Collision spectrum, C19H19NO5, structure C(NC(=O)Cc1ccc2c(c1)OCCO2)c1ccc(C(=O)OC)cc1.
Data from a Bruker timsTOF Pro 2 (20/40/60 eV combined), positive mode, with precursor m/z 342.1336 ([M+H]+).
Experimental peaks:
**faint (<5%)** 78.046 [C6H6+]; 90.047 [C7H6+]; 118.042 [C8H6O+]; 123.045 [C7H7O2+]; 297.111 [C18H17O4+]
**moderate (5-30%)** 77.039 [C6H5+]; 91.055 [C7H7+]; 166.087 [C9H12NO2+]; 310.108 [C18H16NO4+]; 342.134 [C19H20NO5+]
**intense (>30%)** 121.065 [C8H9O+]; 149.061 [C9H9O2+]
Collision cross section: 189.1
